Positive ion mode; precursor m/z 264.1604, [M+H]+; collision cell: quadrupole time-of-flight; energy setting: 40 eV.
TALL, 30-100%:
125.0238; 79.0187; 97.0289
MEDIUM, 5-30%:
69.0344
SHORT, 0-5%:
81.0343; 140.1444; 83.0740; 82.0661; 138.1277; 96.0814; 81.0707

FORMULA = C15H21NO3
SMILES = c1(CN2CCCC(CC=CC)C2)ccc(C(=O)O)o1
NAME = 5-{[3-(but-2-en-1-yl)piperidin-1-yl]methyl}furan-2-carboxylic acid
